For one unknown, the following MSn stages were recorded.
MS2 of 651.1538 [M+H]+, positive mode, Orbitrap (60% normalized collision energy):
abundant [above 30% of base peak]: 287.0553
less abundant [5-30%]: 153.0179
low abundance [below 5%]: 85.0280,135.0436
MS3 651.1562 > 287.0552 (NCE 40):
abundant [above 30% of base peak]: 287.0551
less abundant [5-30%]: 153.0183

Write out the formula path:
C29H31O17+ -(C14H20O11)-> C15H11O6+
Best-fit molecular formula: C29H30O17. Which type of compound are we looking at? Flavonoid glycosides. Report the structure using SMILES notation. CC(=O)OC1C(O)C(C)OC(OC2C(Oc3cc(O)c4c(=O)cc(-c5ccc(O)c(O)c5)oc4c3)OC(C(=O)O)C(O)C2O)C1O.
